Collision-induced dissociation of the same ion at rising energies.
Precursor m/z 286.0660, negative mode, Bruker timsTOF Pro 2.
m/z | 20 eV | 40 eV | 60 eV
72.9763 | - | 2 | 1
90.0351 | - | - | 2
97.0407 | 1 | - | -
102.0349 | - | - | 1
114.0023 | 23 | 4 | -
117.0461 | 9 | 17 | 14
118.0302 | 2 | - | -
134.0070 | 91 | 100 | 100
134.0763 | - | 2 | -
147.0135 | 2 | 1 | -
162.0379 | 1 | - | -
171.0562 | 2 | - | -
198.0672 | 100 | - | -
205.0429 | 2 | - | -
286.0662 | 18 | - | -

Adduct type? [M-H]-. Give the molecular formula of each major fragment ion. 134.0070 C7H4NS-. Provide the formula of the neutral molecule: C14H13N3O2S. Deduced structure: Cc1cc(NC(=O)C(C)Sc2ccc(C#N)cc2)on1.
